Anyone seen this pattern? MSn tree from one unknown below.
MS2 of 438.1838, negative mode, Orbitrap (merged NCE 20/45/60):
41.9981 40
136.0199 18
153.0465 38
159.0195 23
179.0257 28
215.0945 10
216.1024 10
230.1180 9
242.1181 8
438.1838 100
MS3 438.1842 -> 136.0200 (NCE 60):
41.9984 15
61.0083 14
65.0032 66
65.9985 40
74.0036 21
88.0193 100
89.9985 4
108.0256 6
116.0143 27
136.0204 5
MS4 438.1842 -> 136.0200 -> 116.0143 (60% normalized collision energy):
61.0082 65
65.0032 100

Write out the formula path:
C24H25FN3O4- -(C17H22N2O3)-> C7H3FNO- -(FH)-> C7H2NO-
Question: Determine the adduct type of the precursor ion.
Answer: [M-H]-
Question: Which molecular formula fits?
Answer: C24H26FN3O4
Question: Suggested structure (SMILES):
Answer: c12cc3c(cc1C1(CCCC1)CN(C(=O)Nc1ccc(F)c(C(N)=O)c1)C2C)OCCO3
